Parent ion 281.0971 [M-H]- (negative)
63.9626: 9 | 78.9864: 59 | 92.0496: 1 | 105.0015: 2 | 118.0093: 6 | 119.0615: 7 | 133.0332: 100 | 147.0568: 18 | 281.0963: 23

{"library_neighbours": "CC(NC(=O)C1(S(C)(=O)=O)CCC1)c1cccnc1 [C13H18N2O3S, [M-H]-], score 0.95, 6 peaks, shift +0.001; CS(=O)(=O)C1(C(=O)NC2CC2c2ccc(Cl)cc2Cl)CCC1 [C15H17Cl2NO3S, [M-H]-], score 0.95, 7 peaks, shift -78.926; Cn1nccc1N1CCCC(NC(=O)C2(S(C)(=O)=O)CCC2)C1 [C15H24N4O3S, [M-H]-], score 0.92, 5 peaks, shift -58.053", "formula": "C13H18N2O3S", "precursor_ion": "C13H17N2O3S-", "fragments": "147.0568 C8H7N2O-; 133.0332 C5H9O2S-; 78.9864 CH3O2S-", "smiles": "Cc1cnccc1CNC(=O)C1(S(C)(=O)=O)CCC1", "name": "1-methanesulfonyl-N-[(3-methylpyridin-4-yl)methyl]cyclobutane-1-carboxamide", "instrument": "Bruker timsTOF Pro 2", "collision_energy": "20/40/60 eV combined", "ccs": "164.9"}
